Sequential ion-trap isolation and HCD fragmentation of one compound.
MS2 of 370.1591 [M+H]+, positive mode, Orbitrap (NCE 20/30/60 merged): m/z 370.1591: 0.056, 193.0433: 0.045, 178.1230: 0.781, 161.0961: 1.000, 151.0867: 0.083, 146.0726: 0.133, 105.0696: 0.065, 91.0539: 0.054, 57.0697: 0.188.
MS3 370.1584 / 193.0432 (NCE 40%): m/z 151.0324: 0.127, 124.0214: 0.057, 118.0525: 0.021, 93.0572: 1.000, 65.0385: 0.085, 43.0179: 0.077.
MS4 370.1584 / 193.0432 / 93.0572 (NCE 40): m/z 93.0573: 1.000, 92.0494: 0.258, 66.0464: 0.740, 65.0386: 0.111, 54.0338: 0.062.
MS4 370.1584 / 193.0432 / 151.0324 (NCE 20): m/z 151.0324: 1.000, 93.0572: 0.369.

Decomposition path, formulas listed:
C20H24N3O2S+, minus C11H15NO gives C9H9N2OS+, minus C3H2NOS gives C6H7N+
C20H24N3O2S+, minus C11H15NO gives C9H9N2OS+, minus C2H2O gives C7H7N2S+
1. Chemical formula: C20H23N3O2S
2. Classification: Benzenoids > Benzene and substituted derivatives > N-phenylthioureas
3. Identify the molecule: Tenovin-1
4. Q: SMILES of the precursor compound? CC(=O)Nc1ccc(NC(=S)NC(=O)c2ccc(C(C)(C)C)cc2)cc1
